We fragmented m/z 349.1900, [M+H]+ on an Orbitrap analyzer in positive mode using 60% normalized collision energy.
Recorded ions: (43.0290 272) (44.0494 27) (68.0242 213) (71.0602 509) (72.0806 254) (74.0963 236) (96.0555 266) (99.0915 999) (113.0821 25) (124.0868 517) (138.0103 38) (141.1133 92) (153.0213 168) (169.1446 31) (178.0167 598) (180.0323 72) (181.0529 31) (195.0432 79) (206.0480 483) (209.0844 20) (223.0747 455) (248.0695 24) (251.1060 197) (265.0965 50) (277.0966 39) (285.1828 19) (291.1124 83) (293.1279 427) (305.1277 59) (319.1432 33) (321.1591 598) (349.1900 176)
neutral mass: 348.1829
formula: C17H25ClN6
smiles: n1c(Nc2ccc(Cl)cc2)nc(N(CC)CC)nc1N(CC)CC
